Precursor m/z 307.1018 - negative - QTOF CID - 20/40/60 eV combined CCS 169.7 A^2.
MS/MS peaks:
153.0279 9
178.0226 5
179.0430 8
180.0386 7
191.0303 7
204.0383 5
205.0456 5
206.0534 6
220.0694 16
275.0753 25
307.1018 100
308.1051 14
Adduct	[M-H]-
Neutral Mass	308.1085
Precursor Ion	C14H13F2N4O2-
Fragments	275.0753 C13H9F2N4O-; 220.0694 C11H8F2N3-; 206.0534 C10H6F2N3-; 204.0383 C10H4F2N3-; 180.0386 C8H4F2N3-; 179.0430 C9H5F2N2-; 178.0226 C8H2F2N3-
Formula	C14H14F2N4O2
Groups	methoxy, carbamate, benzene ring, pyrrolidine, pyrimidine, aryl fluoride
Smiles	COC(=O)N1CCC(Nc2ncnc3cc(F)c(F)cc23)C1
Name	methyl 3-[(6,7-difluoroquinazolin-4-yl)amino]pyrrolidine-1-carboxylate
